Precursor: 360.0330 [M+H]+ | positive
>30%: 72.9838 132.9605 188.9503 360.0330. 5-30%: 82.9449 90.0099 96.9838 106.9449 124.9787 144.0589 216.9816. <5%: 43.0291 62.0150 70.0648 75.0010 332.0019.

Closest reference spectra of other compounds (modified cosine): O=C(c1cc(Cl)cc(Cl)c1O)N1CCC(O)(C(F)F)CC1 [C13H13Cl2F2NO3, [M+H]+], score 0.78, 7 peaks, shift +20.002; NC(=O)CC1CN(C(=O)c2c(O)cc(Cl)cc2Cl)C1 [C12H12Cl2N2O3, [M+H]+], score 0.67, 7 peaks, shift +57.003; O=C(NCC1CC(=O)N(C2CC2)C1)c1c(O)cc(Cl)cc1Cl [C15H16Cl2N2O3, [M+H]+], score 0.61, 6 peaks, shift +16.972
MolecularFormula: C14H15Cl2N3O2S
Formula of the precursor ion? C14H16Cl2N3O2S+
Exercise: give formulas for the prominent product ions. 216.9816 C9H7Cl2O2+; 188.9503 C7H3Cl2O2+; 144.0589 C5H10N3S+; 132.9605 C5H3Cl2+; 124.9787 C6H2ClO+
Putative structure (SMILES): CCOc1c(Cl)cc(C(=O)Nc2nnc(C(C)C)s2)cc1Cl
Compound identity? 3,5-dichloro-4-ethoxy-N-(5-isopropyl-1,3,4-thiadiazol-2-yl)benzamide
Instrument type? Orbitrap ID-X, MSn scans merged into one pseudo-MS2
Which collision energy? merged NCE 20/40/45/60
